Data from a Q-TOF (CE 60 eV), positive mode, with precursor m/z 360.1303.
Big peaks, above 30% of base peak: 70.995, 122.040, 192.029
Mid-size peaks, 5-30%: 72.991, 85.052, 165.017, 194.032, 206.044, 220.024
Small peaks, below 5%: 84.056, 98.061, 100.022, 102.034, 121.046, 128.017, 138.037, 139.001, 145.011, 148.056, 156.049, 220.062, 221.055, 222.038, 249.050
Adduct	[M+H]+
Formula	C17H18FN5OS
Smiles	Cn1ncnc1C1COCCN1Cc1csc(-c2ccccc2F)n1
